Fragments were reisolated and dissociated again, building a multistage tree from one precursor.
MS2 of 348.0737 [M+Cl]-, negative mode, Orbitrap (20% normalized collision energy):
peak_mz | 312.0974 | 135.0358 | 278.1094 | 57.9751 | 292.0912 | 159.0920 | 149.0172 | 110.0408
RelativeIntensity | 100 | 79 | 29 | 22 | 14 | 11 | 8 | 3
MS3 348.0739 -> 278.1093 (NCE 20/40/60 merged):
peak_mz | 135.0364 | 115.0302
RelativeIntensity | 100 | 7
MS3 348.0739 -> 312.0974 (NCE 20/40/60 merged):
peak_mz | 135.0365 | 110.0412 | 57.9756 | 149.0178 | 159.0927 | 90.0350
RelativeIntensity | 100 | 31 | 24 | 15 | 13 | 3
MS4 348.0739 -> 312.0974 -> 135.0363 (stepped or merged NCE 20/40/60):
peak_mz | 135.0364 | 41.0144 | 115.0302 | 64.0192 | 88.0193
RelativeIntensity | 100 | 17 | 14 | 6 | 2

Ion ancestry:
C17H16ClFN3S- -(ClH)-> C17H15FN3S-
Formula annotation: C17H16FN3S. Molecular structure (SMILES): Fc1ccccc1NC(=S)NCCc1c[nH]c2ccccc12. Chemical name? 1-(2-fluorophenyl)-3-[2-(1H-indol-3-yl)ethyl]thiourea.
